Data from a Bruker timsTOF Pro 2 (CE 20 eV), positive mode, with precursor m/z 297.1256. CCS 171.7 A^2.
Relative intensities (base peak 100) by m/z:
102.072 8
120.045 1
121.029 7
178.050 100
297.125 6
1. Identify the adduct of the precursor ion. [M+H]+
2. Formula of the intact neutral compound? C14H17FN2O4
3. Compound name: 2-{4-[(2S,4S)-4-fluoro-2-(hydroxymethyl)pyrrolidine-1-carbonyl]phenoxy}acetamide
4. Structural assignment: O=C(N)COc1ccc(C(=O)N2CC(F)CC2CO)cc1
